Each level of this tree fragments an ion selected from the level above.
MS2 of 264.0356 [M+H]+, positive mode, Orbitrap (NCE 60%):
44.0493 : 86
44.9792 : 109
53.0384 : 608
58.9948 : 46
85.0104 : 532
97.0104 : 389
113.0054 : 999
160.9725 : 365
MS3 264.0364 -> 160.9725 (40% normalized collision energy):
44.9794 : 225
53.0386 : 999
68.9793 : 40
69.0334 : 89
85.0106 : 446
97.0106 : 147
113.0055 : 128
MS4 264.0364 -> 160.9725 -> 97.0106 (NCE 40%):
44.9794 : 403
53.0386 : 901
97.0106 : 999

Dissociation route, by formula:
C9H14NO4S2+ -(C4H9NO2)-> C5H5O2S2+ -(O2S)-> C5H5S+
Q: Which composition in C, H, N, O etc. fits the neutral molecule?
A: C9H13NO4S2
Q: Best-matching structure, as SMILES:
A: Cc1ccc(S(=O)(=O)N(C)CCC(=O)O)s1
